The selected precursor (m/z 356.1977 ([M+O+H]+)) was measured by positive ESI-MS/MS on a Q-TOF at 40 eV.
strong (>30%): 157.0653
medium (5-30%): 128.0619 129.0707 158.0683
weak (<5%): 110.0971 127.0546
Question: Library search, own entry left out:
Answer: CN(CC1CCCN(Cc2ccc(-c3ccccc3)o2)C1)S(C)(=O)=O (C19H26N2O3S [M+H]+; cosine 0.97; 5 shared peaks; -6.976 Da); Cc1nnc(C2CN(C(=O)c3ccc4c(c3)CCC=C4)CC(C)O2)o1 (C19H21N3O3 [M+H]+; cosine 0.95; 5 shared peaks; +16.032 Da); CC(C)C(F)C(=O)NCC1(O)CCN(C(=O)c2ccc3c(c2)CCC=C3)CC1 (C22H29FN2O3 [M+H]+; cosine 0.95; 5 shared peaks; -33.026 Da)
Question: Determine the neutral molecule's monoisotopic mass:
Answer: 339.1947
Question: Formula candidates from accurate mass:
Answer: C13H25N9S (+0.4 ppm), C20H25N3O2 (+2.5 ppm), C16H31ClFNO3 (-6.3 ppm), C17H29N3O2S (-7.5 ppm); 29 CHNOPSFCl formulas within 10 ppm
Question: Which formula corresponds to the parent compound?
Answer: C20H25N3O2
Question: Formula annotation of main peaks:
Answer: 157.0653 C11H9O+, 129.0707 C10H9+, 128.0619 C10H8+, 110.0971 C7H12N+
Question: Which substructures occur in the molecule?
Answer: tertiary amine, urea, benzene ring, pyrrolidine, furan
Question: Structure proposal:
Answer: O=C(NC(c1ccccc1)c1ccco1)N1CCC(N2CCCC2)C1
